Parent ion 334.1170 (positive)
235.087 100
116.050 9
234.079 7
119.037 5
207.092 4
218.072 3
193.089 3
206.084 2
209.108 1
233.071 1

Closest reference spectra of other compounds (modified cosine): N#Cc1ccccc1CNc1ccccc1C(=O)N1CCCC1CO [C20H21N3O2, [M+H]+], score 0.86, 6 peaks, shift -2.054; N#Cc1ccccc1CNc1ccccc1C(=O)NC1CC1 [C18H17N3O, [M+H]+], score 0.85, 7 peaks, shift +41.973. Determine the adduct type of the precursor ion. [M+H]+. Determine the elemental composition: C17H14F3N3O. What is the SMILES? N#Cc1ccccc1CNc1ccccc1C(=O)NCC(F)(F)F. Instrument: Bruker timsTOF Pro 2. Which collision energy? 40 eV. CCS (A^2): 168.8.
